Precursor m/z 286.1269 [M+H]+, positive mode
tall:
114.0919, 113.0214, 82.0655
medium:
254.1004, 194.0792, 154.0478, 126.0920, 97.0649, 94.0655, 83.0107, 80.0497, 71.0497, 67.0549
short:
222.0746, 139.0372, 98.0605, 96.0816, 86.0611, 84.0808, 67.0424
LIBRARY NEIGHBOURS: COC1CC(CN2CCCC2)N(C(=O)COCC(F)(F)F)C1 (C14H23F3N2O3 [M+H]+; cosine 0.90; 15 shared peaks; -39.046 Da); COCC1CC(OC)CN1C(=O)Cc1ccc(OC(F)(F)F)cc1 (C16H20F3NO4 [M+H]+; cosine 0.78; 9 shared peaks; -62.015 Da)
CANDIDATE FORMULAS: C11H18F3NO4 (+2.9 ppm), C7H17F2N7OS (+4.5 ppm), C11H21F2NO3S (-4.9 ppm), C14H23NOS2 (-8.7 ppm), C9H18ClF2N5O (+9.9 ppm); 23 CHNOPSFCl formulas within 10 ppm
FORMULA: C11H18F3NO4
RDBE: 2
SMILES: COCC1CC(OC)CN1C(=O)COCC(F)(F)F
NAME: 1-[(2S,4S)-4-methoxy-2-(methoxymethyl)pyrrolidin-1-yl]-2-(2,2,2-trifluoroethoxy)ethan-1-one
INSTRUMENT: Bruker timsTOF Pro 2
COLLISION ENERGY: 40 eV
CCS: 153.7
